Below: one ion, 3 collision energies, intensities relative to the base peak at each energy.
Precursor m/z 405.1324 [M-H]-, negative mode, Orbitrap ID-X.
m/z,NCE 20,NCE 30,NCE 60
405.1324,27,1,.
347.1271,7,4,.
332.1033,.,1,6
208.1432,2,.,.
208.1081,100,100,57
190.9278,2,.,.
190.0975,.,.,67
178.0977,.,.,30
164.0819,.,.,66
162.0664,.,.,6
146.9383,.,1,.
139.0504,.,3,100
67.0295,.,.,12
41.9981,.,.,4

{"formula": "C19H23ClN4O4", "smiles": "CCc1cc(=O)n(CC(=O)Nc2ccc(OC)c(Cl)c2)c(N2CCOCC2)n1", "name": "N-(3-CHLORO-4-METHOXYPHENYL)-2-[4-ETHYL-2-(MORPHOLIN-4-YL)-6-OXO-1,6-DIHYDROPYRIMIDIN-1-YL]ACETAMIDE"}
